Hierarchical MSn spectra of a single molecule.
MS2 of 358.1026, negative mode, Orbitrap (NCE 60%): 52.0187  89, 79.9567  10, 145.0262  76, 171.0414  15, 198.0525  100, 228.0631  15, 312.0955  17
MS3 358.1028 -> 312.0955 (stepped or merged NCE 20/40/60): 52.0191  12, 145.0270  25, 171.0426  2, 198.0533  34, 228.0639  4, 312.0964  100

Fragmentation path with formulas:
C15H15F3N3O4- -(CH2O2)-> C14H13F3N3O2-
{"adduct": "[M+HCOO]-", "formula": "C14H14F3N3O2", "smiles": "Cn1c(NCc2cccc(C(F)(F)F)c2)cc(=O)n(C)c1=O"}
